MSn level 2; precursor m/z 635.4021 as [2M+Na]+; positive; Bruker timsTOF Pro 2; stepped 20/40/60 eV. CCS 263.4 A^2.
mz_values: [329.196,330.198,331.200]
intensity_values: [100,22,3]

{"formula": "C16H26N4O2", "fragments": "329.196 C16H26N4NaO2+"}
